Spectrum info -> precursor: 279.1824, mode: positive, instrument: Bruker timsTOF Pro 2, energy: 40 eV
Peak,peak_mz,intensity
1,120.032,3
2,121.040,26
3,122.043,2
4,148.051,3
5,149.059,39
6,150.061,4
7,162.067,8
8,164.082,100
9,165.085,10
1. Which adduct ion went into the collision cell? [M+H]+
2. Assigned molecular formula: C14H22N4O2
3. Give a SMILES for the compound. CC1CN(C(=O)Nc2ccc(N(C)C)nc2)CC(C)O1
